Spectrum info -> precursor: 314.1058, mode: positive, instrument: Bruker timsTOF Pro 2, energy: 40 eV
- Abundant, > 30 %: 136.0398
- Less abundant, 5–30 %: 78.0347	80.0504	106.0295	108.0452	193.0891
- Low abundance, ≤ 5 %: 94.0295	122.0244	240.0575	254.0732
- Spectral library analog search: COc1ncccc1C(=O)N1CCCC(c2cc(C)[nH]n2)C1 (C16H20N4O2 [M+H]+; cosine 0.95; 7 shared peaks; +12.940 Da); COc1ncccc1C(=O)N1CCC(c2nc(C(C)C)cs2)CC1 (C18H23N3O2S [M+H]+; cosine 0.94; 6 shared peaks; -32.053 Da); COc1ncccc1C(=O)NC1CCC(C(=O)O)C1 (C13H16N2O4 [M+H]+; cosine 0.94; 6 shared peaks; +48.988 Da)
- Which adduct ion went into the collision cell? [M+H]+
- Neutral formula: C15H12FN5O2
- Moieties: amide, methoxy, benzene ring, pyridine, aryl fluoride
- 2D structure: COc1ncccc1C(=O)Nc1cc(-c2nc[nH]n2)ccc1F
- Chemical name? N-[2-fluoro-5-(1H-1,2,4-triazol-3-yl)phenyl]-2-methoxypyridine-3-carboxamide
